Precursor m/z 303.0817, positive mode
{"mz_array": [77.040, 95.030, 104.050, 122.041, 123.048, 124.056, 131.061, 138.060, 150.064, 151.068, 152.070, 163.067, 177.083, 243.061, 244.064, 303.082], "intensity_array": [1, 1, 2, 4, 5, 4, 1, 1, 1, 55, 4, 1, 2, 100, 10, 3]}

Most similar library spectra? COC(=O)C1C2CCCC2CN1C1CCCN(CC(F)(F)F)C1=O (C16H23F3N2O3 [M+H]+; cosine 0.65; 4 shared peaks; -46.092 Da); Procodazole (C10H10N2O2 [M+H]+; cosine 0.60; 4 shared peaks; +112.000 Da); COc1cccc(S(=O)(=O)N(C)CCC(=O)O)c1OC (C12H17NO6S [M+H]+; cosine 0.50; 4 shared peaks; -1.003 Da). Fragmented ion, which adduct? [M+H]+. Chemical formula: C12H15FN2O4S. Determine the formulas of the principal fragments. 243.061 C10H12FN2O2S+, 151.068 C8H8FN2+, 124.056 C7H7FN+. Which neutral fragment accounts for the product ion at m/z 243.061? C2H4O2. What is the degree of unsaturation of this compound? 6. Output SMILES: c1(N2CCCS2(=O)=O)ccc(F)c(NCC(=O)OC)c1. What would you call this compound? methyl 2-{[5-(1,1-dioxo-1lambda6,2-thiazolidin-2-yl)-2-fluorophenyl]amino}acetate. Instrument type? Bruker timsTOF Pro 2. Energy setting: stepped 20/40/60 eV. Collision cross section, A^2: 165.5.
